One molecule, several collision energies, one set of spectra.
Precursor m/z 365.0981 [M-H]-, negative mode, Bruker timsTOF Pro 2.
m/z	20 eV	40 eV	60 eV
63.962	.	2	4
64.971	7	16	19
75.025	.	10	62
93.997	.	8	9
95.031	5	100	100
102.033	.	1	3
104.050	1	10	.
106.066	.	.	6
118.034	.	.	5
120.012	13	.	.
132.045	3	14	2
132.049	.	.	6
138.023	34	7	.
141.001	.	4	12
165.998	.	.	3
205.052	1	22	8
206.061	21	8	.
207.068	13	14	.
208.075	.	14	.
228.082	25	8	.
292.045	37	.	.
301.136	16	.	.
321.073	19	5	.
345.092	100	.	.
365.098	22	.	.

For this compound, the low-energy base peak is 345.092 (C17H17N2O4S-) and the high-energy base peak is 95.031 (C6H4F-).
Assigned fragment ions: 345.092 C17H17N2O4S-; 321.073 C15H14FN2O3S-; 292.045 C14H11FNO3S-; 228.082 C14H11FNO-; 208.075 C14H10NO-; 206.061 C14H8NO-; 141.001 C6H5O2S-; 138.023 C3H8NO3S-. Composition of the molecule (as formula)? C17H19FN2O4S. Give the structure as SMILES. CN(CCO)S(=O)(=O)c1ccccc1CNC(=O)c1ccccc1F.
